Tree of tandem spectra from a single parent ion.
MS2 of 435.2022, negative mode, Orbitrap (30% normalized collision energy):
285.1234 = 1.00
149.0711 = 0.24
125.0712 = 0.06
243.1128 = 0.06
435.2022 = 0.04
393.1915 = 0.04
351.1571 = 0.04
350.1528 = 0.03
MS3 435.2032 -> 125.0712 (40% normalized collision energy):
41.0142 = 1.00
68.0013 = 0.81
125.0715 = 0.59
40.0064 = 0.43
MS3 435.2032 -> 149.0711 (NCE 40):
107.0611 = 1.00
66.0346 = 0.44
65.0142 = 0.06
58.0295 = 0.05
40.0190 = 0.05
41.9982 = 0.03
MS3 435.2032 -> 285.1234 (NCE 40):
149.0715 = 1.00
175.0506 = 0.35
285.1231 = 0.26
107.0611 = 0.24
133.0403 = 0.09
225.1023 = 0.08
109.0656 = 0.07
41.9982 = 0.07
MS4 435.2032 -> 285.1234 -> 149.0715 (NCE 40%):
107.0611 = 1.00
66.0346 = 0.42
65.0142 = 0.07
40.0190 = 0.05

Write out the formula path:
C24H27N4O4- -(C16H18N2O3)-> C8H9N2O-
C24H27N4O4- -(C8H10N2O)-> C16H17N2O3- -(C8H8O2)-> C8H9N2O-
Precursor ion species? [M-H]-. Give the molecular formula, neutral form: C24H28N4O4. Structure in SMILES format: CC(=O)Nc1cccc(NC(=O)C2CCC(C(=O)Nc3cccc(NC(C)=O)c3)CC2)c1. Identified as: N,N'-bis[3-(acetylamino)phenyl]cyclohexane-1,4-dicarboxamide.
